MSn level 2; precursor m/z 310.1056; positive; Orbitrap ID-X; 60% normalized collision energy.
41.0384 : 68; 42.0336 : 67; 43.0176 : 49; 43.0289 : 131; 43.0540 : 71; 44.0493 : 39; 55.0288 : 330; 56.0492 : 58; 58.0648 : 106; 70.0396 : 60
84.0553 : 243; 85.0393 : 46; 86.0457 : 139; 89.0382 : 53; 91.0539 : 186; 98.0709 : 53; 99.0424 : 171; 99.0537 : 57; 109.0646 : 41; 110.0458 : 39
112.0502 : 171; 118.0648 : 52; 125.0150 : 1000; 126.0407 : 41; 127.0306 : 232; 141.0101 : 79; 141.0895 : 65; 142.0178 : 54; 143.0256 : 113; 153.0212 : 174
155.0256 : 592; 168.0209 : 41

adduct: [M+H]+
candidate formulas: C11H20FN3O2S2 (+0.7 ppm), C7H16F4N5O2P (+1.8 ppm), C13H16ClN5O2 (-3.0 ppm); 25 CHNOPSFCl formulas within 5 ppm
formula: C13H16ClN5O2
fragments: 155.0256 C8H8ClO+; 127.0306 C7H8Cl+; 125.0150 C7H6Cl+; 91.0539 C7H7+; 86.0457 CH4N5+
name: 2-(4-Chloro-2-methyl-phenoxy)-N-(1-propyl-1H-tetrazol-5-yl)-acetamide
smiles: CCCn1nnnc1NC(=O)COc1ccc(Cl)cc1C
